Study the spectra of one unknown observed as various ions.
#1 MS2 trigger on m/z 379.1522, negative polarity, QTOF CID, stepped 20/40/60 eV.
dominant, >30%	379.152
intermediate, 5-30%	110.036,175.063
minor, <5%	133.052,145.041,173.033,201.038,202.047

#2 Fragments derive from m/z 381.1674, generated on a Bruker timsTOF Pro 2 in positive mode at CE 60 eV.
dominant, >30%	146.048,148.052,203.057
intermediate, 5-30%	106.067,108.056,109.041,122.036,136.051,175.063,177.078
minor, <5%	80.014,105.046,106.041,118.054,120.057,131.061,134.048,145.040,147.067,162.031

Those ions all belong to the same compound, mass 380.1595 from 379.1522 as [M-H]-; 380.1601 from 381.1674 as [M+H]+.
From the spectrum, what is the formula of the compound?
C19H20N6O3
Fragmentation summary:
from the [M-H]- precursor, 175.063 C8H7N4O-
Q: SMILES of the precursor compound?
CCC(=O)Nc1ccc(C)c(NC(=O)c2cnn(-c3ccc(=O)[nH]n3)c2C)c1
